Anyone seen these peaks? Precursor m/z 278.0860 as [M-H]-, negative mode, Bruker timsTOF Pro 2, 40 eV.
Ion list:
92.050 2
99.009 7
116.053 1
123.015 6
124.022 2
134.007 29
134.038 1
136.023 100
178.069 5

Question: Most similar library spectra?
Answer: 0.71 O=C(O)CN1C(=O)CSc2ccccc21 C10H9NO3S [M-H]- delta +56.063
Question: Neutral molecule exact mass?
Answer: 279.0929
Question: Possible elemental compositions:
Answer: C12H11F2N5O (+0.4 ppm), C14H17NO3S (+1.3 ppm), C13H20Cl2FN (-8.6 ppm); 24 CHNOPSFCl formulas within 10 ppm
Question: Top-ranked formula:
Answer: C14H17NO3S
Question: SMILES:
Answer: CC1CCN(C(=O)CCC(=O)O)c2ccccc2S1
